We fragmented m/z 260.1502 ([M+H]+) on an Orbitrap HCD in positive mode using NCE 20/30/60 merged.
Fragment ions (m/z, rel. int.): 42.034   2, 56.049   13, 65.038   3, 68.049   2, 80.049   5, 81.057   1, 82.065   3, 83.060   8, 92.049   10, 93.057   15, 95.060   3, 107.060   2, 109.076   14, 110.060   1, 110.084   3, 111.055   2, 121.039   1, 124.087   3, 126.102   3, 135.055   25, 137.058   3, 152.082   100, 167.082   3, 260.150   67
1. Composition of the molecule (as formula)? C13H17N5O
2. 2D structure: Cc1nn(C)c(C)c1NC(=O)NCc1cccnc1
